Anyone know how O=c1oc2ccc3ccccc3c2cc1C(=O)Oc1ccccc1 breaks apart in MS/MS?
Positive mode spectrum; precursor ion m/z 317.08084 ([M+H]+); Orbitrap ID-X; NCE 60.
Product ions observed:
139.05403;1.00
167.04907;0.02 = C12H7O+
169.06473;0.08 = C12H9O+
195.04393;0.10 = C13H7O2+
223.03914;0.05 = C14H7O3+
241.04938;0.61 = C14H9O4+
